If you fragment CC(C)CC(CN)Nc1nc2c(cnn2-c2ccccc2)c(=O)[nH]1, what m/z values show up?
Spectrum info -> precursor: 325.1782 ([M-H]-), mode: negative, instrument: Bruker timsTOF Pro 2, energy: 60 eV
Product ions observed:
107.0352 (9), 116.0505 (14), 133.0406 (12), 140.1193 (61), 141.0463 (100), 184.0529 (22), 210.0666 (32), 252.0884 (67)
Ion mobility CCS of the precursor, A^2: 190.8
